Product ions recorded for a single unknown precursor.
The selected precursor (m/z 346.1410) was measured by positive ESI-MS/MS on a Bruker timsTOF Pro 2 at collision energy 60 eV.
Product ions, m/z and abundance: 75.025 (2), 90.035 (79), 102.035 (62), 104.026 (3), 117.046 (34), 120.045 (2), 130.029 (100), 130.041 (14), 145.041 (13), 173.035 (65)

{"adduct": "[M+H]+", "formula": "C17H19N3O5", "smiles": "CC(C)c1noc(-c2ccccc2C(=O)N2CCOC(C(=O)O)C2)n1"}
